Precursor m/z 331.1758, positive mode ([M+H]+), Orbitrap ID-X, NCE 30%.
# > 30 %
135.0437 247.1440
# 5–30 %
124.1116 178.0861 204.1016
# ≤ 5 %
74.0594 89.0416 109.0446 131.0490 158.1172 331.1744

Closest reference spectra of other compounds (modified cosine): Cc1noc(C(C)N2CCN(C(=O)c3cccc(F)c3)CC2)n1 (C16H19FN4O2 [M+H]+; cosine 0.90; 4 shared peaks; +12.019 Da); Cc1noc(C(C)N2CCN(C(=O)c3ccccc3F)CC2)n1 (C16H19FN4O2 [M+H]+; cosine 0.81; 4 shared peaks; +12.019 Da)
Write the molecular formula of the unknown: C17H22N4O3
m/z 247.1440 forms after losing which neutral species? C3H4N2O
What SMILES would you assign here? COc1cccc(C(=O)N2CCN(C(C)c3nc(C)no3)CC2)c1
